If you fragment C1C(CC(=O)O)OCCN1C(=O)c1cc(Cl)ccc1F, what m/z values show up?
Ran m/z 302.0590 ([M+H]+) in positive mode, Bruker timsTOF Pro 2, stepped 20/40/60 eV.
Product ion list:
108.985:6
110.061:4
128.072:2 (C6H10NO2+)
128.991:37 (C6H3ClF+)
156.986:100 (C7H3ClFO+)
242.039:40 (C11H10ClFNO2+)
284.049:8 (C13H12ClFNO3+)
302.059:4 (C13H14ClFNO4+)
